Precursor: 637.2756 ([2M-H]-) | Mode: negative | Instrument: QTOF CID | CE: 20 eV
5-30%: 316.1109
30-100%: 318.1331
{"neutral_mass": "319.1420", "formula": "C17H21NO5", "precursor_ion": "C34H41N2O10-", "fragments": "318.1331 C17H20NO5-"}
